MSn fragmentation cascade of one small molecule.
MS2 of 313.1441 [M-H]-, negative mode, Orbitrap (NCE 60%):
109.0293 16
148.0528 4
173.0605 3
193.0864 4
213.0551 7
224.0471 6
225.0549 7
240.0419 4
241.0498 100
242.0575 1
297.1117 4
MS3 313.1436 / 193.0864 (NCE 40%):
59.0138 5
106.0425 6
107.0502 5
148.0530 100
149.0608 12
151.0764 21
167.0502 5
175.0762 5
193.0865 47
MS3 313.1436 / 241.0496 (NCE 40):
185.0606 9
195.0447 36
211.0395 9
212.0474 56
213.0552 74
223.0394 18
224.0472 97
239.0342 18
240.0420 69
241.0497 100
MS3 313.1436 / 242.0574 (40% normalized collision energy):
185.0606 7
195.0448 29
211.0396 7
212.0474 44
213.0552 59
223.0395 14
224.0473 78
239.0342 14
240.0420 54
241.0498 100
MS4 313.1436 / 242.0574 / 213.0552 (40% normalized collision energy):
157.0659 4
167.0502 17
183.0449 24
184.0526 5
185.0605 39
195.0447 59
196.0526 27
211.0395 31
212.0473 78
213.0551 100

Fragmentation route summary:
C19H21O4-, minus C5H12 gives C14H9O4-
C19H21O4-, minus C5H11 gives C14H10O4-, minus CHO gives C13H9O3-
- Anyone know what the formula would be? C19H22O4
- Which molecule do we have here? (+)-(7'S,8S,8'S)-3',4,4'-trihydroxy-5-methoxy-2,7'-cyclolignan
- SMILES: COc1cc2c(cc1O)C(c1ccc(O)c(O)c1)C(C)C(C)C2
